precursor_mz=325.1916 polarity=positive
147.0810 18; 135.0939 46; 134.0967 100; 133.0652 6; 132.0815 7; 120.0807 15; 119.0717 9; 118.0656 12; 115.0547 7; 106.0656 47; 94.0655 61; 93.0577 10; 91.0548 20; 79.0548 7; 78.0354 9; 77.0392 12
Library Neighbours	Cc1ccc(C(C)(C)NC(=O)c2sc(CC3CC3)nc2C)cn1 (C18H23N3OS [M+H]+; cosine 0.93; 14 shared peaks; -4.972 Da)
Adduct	[M+H]+
Formula	C20H24N2O2
Fragments	134.0967 C9H12N+; 106.0656 C7H8N+; 94.0655 C6H8N+
Diagnostic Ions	91.0548 = benzyl/tropylium, 77.0392 = phenyl
Groups	amide; methoxy; benzene ring; pyridine
Smiles	C1Cc2ccc(OC)cc2C1C(=O)NC(C)(C)c1ccc(C)nc1
Instrument	Bruker timsTOF Pro 2
Collision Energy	60 eV
Ccs	174.2
